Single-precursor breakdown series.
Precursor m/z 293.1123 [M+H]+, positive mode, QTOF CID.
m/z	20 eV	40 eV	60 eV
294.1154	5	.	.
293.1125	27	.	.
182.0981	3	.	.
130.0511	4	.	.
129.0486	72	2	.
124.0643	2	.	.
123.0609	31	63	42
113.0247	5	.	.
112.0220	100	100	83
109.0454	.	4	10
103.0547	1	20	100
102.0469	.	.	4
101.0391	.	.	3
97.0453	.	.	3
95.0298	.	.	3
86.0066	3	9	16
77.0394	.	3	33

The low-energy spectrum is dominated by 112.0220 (C5H6NS+), the high-energy spectrum by 103.0547 (C8H7+).
Question: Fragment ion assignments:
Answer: 129.0486 C5H9N2S+; 123.0609 C8H8F+; 112.0220 C5H6NS+; 103.0547 C8H7+
Question: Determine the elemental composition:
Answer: C15H17FN2OS
Question: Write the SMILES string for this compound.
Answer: CC(CC(=O)NC(C)c1nccs1)c1ccc(F)cc1
